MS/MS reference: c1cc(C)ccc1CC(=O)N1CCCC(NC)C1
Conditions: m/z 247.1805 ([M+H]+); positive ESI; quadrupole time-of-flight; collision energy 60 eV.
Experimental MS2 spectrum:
{"ms2": [[77.0387,461,"C6H5+"],[79.0545,341,"C6H7+"],[84.0809,585,"C5H10N+"],[103.0544,239,"C8H7+"],[105.0703,999,"C8H9+"]]}
CCS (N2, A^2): 157.1
